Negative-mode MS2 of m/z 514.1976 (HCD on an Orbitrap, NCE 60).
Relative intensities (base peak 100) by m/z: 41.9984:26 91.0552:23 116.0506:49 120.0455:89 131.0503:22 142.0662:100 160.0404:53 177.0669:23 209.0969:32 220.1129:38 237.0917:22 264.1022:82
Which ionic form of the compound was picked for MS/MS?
[M+HCOO]-
Fragment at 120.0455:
C7H6NO-
Composition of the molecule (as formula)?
C28H27N3O4
Canonical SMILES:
COC(=O)C(Cc1ccccc1)NC(=O)C(Cc1c[nH]c2ccccc12)NC(=O)c1ccccc1
